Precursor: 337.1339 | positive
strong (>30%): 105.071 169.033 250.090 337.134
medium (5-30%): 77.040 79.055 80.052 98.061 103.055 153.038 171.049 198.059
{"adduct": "[M+H]+", "formula": "C15H20N4O3S", "smiles": "CCc1cccc(S(=O)(=O)N2CCC(O)(Cn3ccnn3)C2)c1", "instrument": "Bruker timsTOF Pro 2", "collision_energy": "20/40/60 eV combined", "ccs": "180.9"}
